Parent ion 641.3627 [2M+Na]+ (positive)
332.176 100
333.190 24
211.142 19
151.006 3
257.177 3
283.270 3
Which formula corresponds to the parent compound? C16H27N3OS. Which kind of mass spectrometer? Bruker timsTOF Pro 2. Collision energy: 20/40/60 eV combined. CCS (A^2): 255.9.
